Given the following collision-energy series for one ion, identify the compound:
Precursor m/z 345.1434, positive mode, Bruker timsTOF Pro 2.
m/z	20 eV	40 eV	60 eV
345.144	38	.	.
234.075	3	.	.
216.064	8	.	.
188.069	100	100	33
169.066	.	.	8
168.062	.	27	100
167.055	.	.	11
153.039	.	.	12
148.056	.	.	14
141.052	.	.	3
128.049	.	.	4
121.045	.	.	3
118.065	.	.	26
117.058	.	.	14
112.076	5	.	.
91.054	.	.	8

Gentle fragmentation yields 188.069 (C9H9F3N+) as the main ion, while stronger fragmentation makes 168.062 (C9H8F2N+) the main ion.
Adduct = [M+H]+
Fragments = 188.069 C9H9F3N+; 168.062 C9H8F2N+; 153.039 C8H5F2N+; 148.056 C9H7FN+; 118.065 C8H8N+; 117.058 C8H7N+
Formula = C16H19F3N2O3
Smiles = C(C)(C)(C(=O)N1CCCC(C(=O)O)C1)c1cccc(C(F)(F)F)n1
